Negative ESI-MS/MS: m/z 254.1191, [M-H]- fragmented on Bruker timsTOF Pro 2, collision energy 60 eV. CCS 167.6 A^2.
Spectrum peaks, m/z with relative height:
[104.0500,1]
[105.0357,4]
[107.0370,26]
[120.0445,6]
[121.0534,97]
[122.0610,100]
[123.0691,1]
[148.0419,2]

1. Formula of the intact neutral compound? C16H17NO2
2. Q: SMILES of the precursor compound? Cc1ccc(CC(=O)Nc2ccc(C)cc2O)cc1
